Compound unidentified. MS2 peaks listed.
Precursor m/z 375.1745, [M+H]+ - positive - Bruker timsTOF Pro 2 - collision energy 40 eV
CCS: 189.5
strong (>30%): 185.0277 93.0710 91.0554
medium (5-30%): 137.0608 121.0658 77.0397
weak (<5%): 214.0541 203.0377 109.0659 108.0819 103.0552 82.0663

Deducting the [M+H]+ adduct from the precursor gives 375.1745 - 1.0073 = 374.1672 Da.
Entry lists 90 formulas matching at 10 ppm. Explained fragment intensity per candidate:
C17H27FN2O4S -0.9 ppm, 100%
C15H21F3N6O2 -1.6 ppm, 100%
C20H26N2O3S +2.2 ppm, 99%
C12H22N8O6 +2.7 ppm, 100%
In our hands C20H26N2O3S and C12H22N8O6 covered the product ions equally; we went with C20H26N2O3S (+2.2 ppm, RDBE 9).
Sub-formulas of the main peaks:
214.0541 C9H12NO3S+, loss of C11H15N
185.0277 C8H9O3S+, loss of C12H18N2
121.0658 C8H9O+, loss of C12H18N2O2S
109.0659 C7H9O+, loss of C13H18N2O2S
108.0819 C7H10N+, loss of C13H17NO3S
93.0710 C7H9+, loss of C13H18N2O3S
91.0554 C7H7+, loss of C13H20N2O3S
82.0663 C5H8N+, loss of C15H19NO3S
77.0397 C6H5+, loss of C14H22N2O3S; phenyl
Possible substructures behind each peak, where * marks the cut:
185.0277 *S(=O)(=O)c1cc(C)ccc1OC
121.0658 *c1cc(C)ccc1OC
108.0819 *Nc1cccc(C)c1
93.0710 *c1cccc(C)c1
Structure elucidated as COc1ccc(C)cc1S(=O)(=O)N1CCC(Nc2cccc(C)c2)CC1; its formula is C20H26N2O3S.
